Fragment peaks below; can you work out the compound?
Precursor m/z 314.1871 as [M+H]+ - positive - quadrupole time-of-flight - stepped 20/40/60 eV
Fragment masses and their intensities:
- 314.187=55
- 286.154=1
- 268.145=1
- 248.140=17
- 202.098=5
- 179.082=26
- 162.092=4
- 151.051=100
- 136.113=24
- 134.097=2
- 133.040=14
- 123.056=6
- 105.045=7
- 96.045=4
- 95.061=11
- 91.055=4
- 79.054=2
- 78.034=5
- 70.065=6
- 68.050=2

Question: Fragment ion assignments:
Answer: 179.082 C9H11N2O2+, 151.051 C7H7N2O2+, 136.113 C9H14N+
Question: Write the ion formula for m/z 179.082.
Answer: C9H11N2O2+
Question: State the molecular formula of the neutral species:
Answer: C18H23N3O2
Question: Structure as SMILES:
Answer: CCOc1ncc(C)cc1NC(=O)N1CC2C3C=CC(C3)C2C1
Question: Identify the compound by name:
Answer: (2R,6S)-N-(2-ethoxy-5-methylpyridin-3-yl)-4-azatricyclo[5.2.1.0,2,6]dec-8-ene-4-carboxamide
